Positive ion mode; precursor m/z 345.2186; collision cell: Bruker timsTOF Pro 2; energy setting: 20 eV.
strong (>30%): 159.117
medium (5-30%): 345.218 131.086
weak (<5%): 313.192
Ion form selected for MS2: [M+H]+. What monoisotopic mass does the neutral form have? 344.2100. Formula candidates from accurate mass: C20H28N2O3 (+3.9 ppm), C18H30F2N2S (+4.5 ppm), C16H32F3O2P (+6.2 ppm); 27 CHNOPSFCl formulas within 10 ppm. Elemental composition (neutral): C20H28N2O3. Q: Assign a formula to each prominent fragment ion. 159.117 C12H15+; 131.086 C10H11+. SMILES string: COC(=O)N1CCCN(C(=O)C2(c3cc(C)cc(C)c3)CCC2)CC1.
